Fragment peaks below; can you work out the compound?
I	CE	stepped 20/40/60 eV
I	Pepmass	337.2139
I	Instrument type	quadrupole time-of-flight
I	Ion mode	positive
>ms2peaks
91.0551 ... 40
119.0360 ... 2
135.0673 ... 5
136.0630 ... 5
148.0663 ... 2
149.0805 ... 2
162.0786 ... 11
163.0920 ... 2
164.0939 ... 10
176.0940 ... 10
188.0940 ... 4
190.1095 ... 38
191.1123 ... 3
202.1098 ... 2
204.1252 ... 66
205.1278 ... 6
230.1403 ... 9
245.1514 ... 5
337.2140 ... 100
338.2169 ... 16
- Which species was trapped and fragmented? [M+H]+
- Neutral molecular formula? C19H24N6
- What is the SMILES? CCn1cnc2c(N3CCN(Cc4ccccc4)CC3C)ncnc21
- Which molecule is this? 6-[(2R)-4-benzyl-2-methylpiperazin-1-yl]-9-ethyl-9H-purine
